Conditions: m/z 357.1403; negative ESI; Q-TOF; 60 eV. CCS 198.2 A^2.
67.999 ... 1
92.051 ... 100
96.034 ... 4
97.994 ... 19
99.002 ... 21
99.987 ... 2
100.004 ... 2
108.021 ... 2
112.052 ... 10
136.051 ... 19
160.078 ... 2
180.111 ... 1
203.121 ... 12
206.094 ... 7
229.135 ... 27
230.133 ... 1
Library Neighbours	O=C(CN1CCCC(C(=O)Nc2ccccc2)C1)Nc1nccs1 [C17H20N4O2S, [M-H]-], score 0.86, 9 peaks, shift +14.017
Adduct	[M-H]-
Formula	C18H22N4O2S
Rdbe	10
Smiles	CC(C(=O)Nc1nccs1)N1CCC(C(=O)Nc2ccccc2)CC1
Name	N-phenyl-1-{1-[(1,3-thiazol-2-yl)carbamoyl]ethyl}piperidine-4-carboxamide
